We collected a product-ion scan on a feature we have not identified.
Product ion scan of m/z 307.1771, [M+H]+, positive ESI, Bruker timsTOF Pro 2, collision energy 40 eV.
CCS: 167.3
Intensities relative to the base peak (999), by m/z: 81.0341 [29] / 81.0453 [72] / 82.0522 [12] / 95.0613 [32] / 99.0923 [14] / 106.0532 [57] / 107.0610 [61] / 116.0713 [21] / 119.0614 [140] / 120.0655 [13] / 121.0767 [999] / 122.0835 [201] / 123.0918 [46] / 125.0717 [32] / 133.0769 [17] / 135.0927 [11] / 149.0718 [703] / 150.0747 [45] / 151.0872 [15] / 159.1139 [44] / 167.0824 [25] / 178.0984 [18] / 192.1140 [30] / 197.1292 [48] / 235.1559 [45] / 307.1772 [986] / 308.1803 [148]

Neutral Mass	306.1692
Precursor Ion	C15H23N4O3+
Fragments	149.0718 C8H9N2O+, 121.0767 C7H9N2+, 119.0614 C7H7N2+
Formula	C15H22N4O3
Rdbe	7
Groups	amide; methoxy; piperazine; imidazole
Smiles	COCC(=O)N1CCN(C(=O)C2CCCc3nccn32)CC1
Name	1-(4-{5H,6H,7H,8H-imidazo[1,2-a]pyridine-5-carbonyl}piperazin-1-yl)-2-methoxyethan-1-one
